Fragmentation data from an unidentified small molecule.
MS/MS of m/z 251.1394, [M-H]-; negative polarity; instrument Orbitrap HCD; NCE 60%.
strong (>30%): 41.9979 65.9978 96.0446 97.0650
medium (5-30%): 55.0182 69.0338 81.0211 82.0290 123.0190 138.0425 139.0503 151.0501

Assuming [M-H]-, what neutral mass results? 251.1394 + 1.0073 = 252.1467 Da.
My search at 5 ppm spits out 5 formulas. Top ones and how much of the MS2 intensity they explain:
C8H21ClN6O +0.6 ppm, 61%
C7H21N6O2P +1.3 ppm, 76%
C13H20N2O3 -2.8 ppm, 100%
The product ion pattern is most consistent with C13H20N2O3 (mass error -2.8 ppm, RDBE 5).
Given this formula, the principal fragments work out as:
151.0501 C7H7N2O2-, loss of C6H12O
139.0503 C6H7N2O2-, loss of C7H12O
123.0190 C5H3N2O2-, loss of C8H16O
97.0650 C6H9O-, loss of C7H10N2O2
96.0446 C5H6NO-, loss of C8H13NO2
82.0290 C4H4NO-, loss of C9H15NO2
69.0338 C4H5O-, loss of C9H14N2O2
55.0182 C3H3O-, loss of C10H16N2O2
41.9979 CNO-, loss of C12H19NO2; cyanate
Each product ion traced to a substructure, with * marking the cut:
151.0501 *CNC(=O)c1c(C)noc1C
139.0503 *NC(=O)c1c(C)noc1C
97.0650 *C1(CO)CCCC1
96.0446 *c1c(C)noc1C
All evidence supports C13H20N2O3 with the connectivity Cc1noc(C)c1C(=O)NCC1(CO)CCCC1.
